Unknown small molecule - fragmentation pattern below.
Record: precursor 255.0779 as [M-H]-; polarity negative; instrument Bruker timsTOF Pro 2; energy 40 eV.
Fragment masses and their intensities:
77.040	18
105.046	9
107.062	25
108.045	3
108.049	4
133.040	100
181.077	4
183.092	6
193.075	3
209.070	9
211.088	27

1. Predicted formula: C14H12N2O3
2. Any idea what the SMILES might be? Cc1ccnc(NC(=O)c2ccccc2C(=O)O)c1
